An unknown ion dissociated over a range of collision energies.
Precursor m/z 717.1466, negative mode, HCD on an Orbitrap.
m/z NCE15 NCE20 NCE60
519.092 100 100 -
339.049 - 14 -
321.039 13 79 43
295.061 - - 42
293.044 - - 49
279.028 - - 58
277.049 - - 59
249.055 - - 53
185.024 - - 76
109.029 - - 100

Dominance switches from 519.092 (C27H19O11-) to 109.029 (C6H5O2-) across the collision energy range.
adduct: [M-H]-
formula: C36H30O16
smiles: C(c1ccc(O)c(O)c1)C(OC(=O)C1c2c(C=CC(=O)OC(Cc3ccc(O)c(O)c3)C(=O)O)ccc(O)c2OC1c1ccc(O)c(O)c1)C(=O)O
name: Salvianolic acid B
